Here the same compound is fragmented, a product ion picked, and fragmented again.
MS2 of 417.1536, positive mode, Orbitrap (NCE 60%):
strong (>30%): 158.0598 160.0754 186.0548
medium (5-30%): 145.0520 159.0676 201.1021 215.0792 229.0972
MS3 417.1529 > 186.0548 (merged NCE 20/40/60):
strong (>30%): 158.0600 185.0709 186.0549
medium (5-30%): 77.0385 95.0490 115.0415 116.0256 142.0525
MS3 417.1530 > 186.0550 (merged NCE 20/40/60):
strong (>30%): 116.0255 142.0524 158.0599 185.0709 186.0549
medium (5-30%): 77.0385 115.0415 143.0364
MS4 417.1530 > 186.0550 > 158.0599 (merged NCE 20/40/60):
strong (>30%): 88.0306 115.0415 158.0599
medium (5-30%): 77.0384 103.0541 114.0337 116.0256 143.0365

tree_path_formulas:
C21H20F3N4O2+ -(C10H12F3N3)-> C11H8NO2+ -(CO)-> C10H8NO+
adduct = [M+H]+
formula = C21H19F3N4O2
smiles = COc1ccc2nccc(C(=O)N3CCN(c4ccc(C(F)(F)F)cn4)CC3)c2c1
